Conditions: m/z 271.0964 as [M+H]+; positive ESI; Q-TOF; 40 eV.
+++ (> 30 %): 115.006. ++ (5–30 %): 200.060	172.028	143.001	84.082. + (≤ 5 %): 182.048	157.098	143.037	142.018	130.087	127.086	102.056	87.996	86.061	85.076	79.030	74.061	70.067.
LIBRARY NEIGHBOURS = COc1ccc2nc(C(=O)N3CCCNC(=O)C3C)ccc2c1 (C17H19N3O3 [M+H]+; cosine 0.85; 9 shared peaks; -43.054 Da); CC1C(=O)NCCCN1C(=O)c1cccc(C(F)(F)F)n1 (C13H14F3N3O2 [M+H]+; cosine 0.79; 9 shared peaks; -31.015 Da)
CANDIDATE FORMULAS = C8H18N2O6S (+2.1 ppm), C11H15ClN4O2 (+2.9 ppm), C9H14N6O2S (-2.9 ppm), C11H14F4O3 (+4.5 ppm); 32 CHNOPSFCl formulas within 10 ppm
FORMULA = C11H15ClN4O2
GROUPS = amide; lactam; pyrazole; aryl chloride
SMILES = C1CCN(C(=O)Cn2cc(Cl)cn2)C(C)C(=O)N1
